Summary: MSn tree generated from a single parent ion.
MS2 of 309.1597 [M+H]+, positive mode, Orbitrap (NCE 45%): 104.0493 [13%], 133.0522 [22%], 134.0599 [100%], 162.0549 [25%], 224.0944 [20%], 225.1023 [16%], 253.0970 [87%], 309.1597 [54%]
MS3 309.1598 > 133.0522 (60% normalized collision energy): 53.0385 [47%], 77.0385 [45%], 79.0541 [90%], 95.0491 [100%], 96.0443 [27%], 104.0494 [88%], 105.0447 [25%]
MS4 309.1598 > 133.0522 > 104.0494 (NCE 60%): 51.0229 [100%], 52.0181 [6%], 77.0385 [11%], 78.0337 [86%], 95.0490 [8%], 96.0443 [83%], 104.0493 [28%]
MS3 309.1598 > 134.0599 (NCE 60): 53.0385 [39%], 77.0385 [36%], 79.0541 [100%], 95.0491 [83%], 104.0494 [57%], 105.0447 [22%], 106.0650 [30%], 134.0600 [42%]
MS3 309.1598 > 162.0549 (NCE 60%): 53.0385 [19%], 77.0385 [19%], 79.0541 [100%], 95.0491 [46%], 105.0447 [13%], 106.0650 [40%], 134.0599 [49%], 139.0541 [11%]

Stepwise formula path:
C19H21N2O2+ -(C11H14NO)-> C8H7NO+ -(CHO)-> C7H6N+
C19H21N2O2+ -(C11H13NO)-> C8H8NO+
C19H21N2O2+ -(C10H13N)-> C9H8NO2+
Formula: C19H20N2O2
Smiles: CCCCN(C(=O)c1cc2nc(C)ccc2o1)c1ccccc1
